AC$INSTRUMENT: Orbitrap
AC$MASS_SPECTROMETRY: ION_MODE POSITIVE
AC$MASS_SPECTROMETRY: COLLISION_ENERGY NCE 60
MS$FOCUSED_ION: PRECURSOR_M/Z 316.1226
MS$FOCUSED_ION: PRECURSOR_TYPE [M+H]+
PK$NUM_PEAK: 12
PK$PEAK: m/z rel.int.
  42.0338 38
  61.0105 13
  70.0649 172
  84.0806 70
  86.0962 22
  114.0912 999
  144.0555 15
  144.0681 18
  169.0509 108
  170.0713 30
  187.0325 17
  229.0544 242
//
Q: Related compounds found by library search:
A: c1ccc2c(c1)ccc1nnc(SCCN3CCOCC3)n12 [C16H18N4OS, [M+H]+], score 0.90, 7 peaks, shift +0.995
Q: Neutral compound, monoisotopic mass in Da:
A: 315.1154
Q: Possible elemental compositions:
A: C15H17N5OS (-0.2 ppm), C9H16F3N5O4 (-0.4 ppm), C15H23ClNO2P (-0.5 ppm), C13H19FN3O3P (+1.6 ppm); 21 CHNOPSFCl formulas within 5 ppm
Q: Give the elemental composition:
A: C15H17N5OS
Q: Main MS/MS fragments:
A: 229.0544 C11H9N4S+; 169.0509 C9H5N4+; 114.0912 C6H12NO+; 84.0806 C5H10N+; 70.0649 C4H8N+
Q: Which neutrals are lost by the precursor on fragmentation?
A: C4H9NO (morpholine) to 229.0544
Q: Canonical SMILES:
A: c1ccc2c(c1)[nH]c1nc(SCCN3CCOCC3)nnc12
Q: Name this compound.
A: 3-[(2-morpholin-4-ylethyl)thio]-5H-[1,2,4]triazino[5,6-b]indole
